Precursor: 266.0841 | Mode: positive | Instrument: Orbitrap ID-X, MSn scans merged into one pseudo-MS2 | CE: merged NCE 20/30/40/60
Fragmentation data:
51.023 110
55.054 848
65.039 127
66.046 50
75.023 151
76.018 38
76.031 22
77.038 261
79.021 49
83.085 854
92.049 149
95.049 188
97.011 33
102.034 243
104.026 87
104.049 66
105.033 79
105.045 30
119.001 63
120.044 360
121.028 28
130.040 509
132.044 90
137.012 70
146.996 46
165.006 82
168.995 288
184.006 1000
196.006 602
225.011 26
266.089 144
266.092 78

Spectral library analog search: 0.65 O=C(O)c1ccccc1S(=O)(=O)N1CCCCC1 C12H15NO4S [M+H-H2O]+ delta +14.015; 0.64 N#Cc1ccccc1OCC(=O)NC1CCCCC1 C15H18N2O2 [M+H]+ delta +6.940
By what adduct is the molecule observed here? [M+H-H2O]+
Neutral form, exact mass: 283.0878
Formulas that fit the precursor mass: C6H12ClF2N9 (+0.6 ppm), C16H14ClN3 (-0.8 ppm), C13H17NO4S (-1.6 ppm), C7H18N5O3PS (+2.1 ppm), C10H15F2NO6 (+2.3 ppm); 12 CHNOPSFCl formulas within 5 ppm
Formula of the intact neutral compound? C13H17NO4S
Parent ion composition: C13H16NO3S+
Determine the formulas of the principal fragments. 196.006 C8H6NO3S+; 184.006 C7H6NO3S+; 168.995 C7H5O3S+; 83.085 C6H11+; 55.054 C4H7+
Connectivity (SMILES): O=S(=O)(c1ccccc1C(=O)O)N1CCCCC1C
